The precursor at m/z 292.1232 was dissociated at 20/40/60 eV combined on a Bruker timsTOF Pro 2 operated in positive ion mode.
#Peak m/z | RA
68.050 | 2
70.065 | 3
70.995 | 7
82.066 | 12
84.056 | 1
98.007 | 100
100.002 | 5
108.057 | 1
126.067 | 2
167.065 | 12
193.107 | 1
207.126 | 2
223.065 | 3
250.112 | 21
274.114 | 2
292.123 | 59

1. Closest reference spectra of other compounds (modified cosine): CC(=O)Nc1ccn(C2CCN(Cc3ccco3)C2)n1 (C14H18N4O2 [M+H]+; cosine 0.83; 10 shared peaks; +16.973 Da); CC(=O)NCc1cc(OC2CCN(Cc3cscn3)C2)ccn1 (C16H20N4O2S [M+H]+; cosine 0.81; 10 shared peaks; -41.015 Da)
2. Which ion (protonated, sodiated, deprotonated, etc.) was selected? [M+H]+
3. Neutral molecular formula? C13H17N5OS
4. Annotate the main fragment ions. 250.112 C11H16N5S+, 167.065 C8H11N2S+, 98.007 C4H4NS+
5. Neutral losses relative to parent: C2H2O (ketene) to 250.112
6. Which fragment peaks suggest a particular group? 70.065 = pyrrolinium (proline/pyrrolidine immonium)
7. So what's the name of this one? N-(1-{1-[(1,3-thiazol-5-yl)methyl]pyrrolidin-3-yl}-1H-pyrazol-3-yl)acetamide
8. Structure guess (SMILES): C(C)(=O)Nc1ccn(C2CCN(Cc3cncs3)C2)n1
